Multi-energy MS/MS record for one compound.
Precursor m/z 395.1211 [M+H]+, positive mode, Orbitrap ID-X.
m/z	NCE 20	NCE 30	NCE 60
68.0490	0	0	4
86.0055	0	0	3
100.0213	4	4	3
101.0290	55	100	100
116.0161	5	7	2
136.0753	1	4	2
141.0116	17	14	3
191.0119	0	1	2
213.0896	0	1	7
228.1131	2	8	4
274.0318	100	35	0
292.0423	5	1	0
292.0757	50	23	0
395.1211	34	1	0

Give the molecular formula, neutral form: C17H22N4O3S2. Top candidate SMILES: Cc1cc(C)cc(NC(=O)c2cn(C)nc2S(=O)(=O)N2CCSCC2)c1. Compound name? N-(3,5-DIMETHYLPHENYL)-1-METHYL-3-(THIOMORPHOLINE-4-SULFONYL)-1H-PYRAZOLE-4-CARBOXAMIDE.
